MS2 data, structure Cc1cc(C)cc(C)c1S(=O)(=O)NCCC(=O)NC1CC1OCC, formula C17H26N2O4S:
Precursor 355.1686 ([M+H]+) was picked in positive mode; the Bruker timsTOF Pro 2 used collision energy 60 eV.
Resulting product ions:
77.039,"0.08"
79.055,"0.05"
91.055,"0.53"
93.070,"0.04"
103.054,"0.10"
104.062,"0.11"
115.055,"0.07"
117.071,"0.15"
119.086,"1.00"
